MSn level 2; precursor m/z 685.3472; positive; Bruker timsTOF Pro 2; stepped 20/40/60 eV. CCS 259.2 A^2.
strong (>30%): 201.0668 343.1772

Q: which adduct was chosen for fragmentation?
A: [2M+H]+
Q: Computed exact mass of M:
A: 342.1692
Q: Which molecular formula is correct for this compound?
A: C18H22N4O3
Q: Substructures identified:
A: amide, lactam, benzene ring, imidazole
Q: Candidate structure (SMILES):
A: CCN1CCCN(C(=O)c2ccc3c(c2)[nH]c(=O)n3C2CC2)CC1=O
Q: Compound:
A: 1-cyclopropyl-5-(4-ethyl-3-oxo-1,4-diazepane-1-carbonyl)-2,3-dihydro-1H-1,3-benzodiazol-2-one
